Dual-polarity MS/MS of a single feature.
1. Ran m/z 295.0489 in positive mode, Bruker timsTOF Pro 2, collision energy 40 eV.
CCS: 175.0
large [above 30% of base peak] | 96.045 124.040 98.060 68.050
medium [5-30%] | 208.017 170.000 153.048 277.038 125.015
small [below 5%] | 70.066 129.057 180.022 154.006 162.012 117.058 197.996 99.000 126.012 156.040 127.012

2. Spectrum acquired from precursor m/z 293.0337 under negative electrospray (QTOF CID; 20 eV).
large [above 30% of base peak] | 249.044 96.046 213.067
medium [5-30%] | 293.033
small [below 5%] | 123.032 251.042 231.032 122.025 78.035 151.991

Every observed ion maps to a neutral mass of 294.0416 from 295.0489 as [M+H]+; 294.0410 from 293.0337 as [M-H]-.
Q: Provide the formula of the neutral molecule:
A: C13H11ClN2O4
Q: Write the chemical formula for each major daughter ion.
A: from the [M+H]+ precursor, 170.000 C7H5ClNO2+; 124.040 C6H6NO2+; 98.060 C5H8NO+; 96.045 C5H6NO+; 68.050 C4H6N+
Q: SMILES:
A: Cc1nc(C)c(C(=O)Nc2cc(Cl)cc(C(=O)O)c2)o1
